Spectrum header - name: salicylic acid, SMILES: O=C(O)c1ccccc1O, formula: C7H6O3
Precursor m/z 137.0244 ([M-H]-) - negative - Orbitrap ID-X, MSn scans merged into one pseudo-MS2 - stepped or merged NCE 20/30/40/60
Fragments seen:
mz, RelativeIntensity
41.0030, 2
65.0393, 10
93.0342, 100
137.0236, 14
